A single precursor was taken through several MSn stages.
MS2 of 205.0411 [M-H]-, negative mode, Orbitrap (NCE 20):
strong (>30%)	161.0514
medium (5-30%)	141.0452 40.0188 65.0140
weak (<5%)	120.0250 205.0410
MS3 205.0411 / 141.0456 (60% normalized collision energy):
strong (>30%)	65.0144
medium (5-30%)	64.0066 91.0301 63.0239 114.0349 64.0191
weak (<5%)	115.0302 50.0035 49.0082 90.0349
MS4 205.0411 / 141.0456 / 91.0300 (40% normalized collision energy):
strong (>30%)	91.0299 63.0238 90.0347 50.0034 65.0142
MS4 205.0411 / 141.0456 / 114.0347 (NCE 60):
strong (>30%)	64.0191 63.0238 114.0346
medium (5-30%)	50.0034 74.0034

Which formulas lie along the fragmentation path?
C10H6FN2O2-, minus CHFO2 gives C9H5N2-, minus C4H2 gives C5H3N2-
C10H6FN2O2-, minus CHFO2 gives C9H5N2-, minus CHN gives C8H4N-
State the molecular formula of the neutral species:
C10H7FN2O2
Putative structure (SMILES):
O=C(O)c1cc(-c2ccccc2F)n[nH]1
